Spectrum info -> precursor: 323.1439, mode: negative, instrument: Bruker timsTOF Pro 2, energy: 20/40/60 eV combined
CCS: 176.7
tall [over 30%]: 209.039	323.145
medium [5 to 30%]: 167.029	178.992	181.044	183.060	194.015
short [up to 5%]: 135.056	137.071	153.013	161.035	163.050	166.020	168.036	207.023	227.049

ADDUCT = [M-H]-
PRECURSOR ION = C16H23N2O3S-
FORMULA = C16H24N2O3S
GROUPS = ester, thioether, pyrimidine
SMILES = CSc1nc(C)c(CCC(=O)OC2CCCCCC2)c(=O)[nH]1
NAME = cycloheptyl 3-[4-methyl-2-(methylsulfanyl)-6-oxo-1,6-dihydropyrimidin-5-yl]propanoate
